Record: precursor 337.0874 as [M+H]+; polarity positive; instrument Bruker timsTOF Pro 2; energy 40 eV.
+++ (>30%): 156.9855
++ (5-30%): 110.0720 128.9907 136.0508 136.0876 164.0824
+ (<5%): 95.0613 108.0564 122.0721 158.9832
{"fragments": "156.9855 C7H3ClFO+; 136.0508 C6H6N3O+; 128.9907 C6H3ClF+", "formula": "C15H14ClFN4O2", "smiles": "O=C(NC1CCN(c2cnn(C)c2)C1=O)c1c(F)cccc1Cl"}
